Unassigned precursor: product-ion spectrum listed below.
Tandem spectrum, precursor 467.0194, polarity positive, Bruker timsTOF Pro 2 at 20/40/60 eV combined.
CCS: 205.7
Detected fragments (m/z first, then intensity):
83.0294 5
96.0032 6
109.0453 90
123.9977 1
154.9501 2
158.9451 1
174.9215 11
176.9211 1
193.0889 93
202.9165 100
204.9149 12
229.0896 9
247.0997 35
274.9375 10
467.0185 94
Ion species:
[M+H]+
Monoisotopic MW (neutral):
466.0111
Calculated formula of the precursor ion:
C18H17BrFN4O3S+
Which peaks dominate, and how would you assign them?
274.9375 C9H8BrO3S+; 247.0997 C12H12FN4O+; 202.9165 C6H4BrOS+; 174.9215 C5H4BrS+; 109.0453 C7H6F+
Annotation, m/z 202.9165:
C6H4BrOS+
What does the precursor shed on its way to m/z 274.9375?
C9H9FN4
Diagnostic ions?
109.0453 = fluorobenzyl
Suggest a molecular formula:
C18H16BrFN4O3S
What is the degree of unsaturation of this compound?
12
Groups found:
amide; benzene ring; aryl fluoride; aryl bromide
Name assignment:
3-(4-bromobenzenesulfonyl)-N-{1-[(3-fluorophenyl)methyl]-1H-1,2,4-triazol-3-yl}propanamide
Predicted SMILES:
O=C(CCS(=O)(=O)c1ccc(Br)cc1)Nc1ncn(Cc2cccc(F)c2)n1
